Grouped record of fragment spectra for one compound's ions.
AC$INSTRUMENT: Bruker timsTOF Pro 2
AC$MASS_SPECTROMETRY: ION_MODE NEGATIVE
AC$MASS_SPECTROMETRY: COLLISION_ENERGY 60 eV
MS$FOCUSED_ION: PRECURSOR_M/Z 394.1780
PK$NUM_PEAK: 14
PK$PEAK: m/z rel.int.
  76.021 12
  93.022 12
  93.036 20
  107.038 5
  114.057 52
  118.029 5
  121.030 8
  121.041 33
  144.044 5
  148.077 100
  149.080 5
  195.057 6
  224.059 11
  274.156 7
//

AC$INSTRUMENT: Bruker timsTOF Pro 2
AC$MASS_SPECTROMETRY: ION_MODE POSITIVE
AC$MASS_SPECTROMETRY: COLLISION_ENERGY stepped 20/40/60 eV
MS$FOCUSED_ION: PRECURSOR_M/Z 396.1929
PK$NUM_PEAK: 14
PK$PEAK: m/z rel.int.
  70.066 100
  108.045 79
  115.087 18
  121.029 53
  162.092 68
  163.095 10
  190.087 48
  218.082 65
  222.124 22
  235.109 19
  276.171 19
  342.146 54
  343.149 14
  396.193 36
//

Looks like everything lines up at 395.1853 from 394.1780 as [M-H]-; 395.1856 from 396.1929 as [M+H]+ neutral.
Q: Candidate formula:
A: C22H25N3O4
Q: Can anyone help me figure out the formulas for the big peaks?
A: from the [M-H]- precursor, 148.077 C9H10NO-, 121.041 C6H5N2O-, 93.036 C6H5O-, 93.022 C5H3NO-, 76.021 C5H2N-
Q: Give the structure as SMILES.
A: O=C(NCc1ccc(OCC2CC2)nc1)C1CCCN1C(=O)c1ccccc1O
